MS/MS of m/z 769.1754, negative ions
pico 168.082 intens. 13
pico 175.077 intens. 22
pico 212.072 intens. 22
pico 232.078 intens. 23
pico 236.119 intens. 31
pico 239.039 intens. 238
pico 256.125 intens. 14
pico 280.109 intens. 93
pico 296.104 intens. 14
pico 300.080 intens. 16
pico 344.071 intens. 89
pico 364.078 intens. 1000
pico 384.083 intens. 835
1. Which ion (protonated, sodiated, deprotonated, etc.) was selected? [2M-H]-
2. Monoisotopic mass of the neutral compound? 385.0908
3. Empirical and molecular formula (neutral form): C16H17F2N3O4S
4. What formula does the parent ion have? C32H33F4N6O8S2-
5. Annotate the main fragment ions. 384.083 C16H16F2N3O4S-
6. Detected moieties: carboxylic acid; sulfonamide; benzene ring; pyrazole
7. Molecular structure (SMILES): [nH]1nc(C(F)F)c(NS(=O)(=O)c2cc(C(=O)O)cc3c2CCCC3)c1C
8. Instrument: Bruker timsTOF Pro 2
9. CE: stepped 20/40/60 eV
10. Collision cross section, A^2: 255.6
